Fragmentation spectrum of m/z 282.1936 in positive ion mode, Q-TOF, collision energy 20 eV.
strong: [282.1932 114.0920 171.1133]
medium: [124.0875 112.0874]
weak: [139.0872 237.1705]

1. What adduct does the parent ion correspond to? [M+H]+
2. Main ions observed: 171.1133 C8H15N2O2+; 139.0872 C7H11N2O+; 124.0875 C6H10N3+; 114.0920 C6H12NO+; 112.0874 C5H10N3+
3. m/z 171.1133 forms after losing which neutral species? C5H9N3
4. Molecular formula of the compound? C13H23N5O2
5. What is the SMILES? CCn1nnc(C)c1CN1CCCC1(COC)C(N)=O
6. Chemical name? 1-[(1-ethyl-4-methyl-1H-1,2,3-triazol-5-yl)methyl]-2-(methoxymethyl)pyrrolidine-2-carboxamide
